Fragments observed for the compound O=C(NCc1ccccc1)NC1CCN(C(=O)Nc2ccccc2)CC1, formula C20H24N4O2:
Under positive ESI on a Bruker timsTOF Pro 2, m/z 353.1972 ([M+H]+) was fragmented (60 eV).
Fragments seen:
{"m_z": [84.081,91.055,127.087,82.065,99.056,67.055,77.039,65.039],
 "RelativeIntensity": [100,72,50,17,16,8,4,4],
 "annotation": ["C5H10N+","C7H7+","C6H11N2O+","C5H8N+","C4H7N2O+","C5H7+","C6H5+","C5H5+"]}
Ion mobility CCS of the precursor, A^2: 185.2
